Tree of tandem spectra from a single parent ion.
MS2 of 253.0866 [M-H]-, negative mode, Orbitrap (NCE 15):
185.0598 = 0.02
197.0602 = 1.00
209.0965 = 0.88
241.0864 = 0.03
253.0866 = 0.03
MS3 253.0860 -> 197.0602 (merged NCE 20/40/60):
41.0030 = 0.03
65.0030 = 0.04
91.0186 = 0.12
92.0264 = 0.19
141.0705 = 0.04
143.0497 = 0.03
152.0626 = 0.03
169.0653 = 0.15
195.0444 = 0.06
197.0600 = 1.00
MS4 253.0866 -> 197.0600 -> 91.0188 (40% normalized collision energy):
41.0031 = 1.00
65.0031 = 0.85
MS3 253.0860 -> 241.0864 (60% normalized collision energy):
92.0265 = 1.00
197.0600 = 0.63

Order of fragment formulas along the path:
C16H13O3- -(C3H4O)-> C13H9O2-
C16H13O3- -(C)-> C15H13O3-
Q: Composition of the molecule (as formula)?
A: C16H14O3
Q: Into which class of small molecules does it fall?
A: Benzophenones
Q: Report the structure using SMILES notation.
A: CC(C(=O)O)c1cccc(C(=O)c2ccccc2)c1
